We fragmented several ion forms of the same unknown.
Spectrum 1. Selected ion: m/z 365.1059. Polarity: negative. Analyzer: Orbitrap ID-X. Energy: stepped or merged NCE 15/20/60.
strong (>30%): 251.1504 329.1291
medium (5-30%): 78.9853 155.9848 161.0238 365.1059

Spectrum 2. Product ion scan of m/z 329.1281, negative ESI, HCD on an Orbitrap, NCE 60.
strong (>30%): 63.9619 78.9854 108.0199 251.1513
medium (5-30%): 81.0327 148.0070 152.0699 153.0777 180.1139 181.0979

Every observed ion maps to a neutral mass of 330.1365 from 365.1059 as [M+Cl]-, 330.1354 from 329.1281 as [M-H]-.
Formula: C13H22N4O4S
Fragments: from the [M+Cl]- precursor, 329.1291 C13H21N4O4S-; 251.1504 C12H19N4O2-
Smiles: O=S(C)(=O)N(C)CC(=O)Nc1cnn(CC2CCOCC2)c1
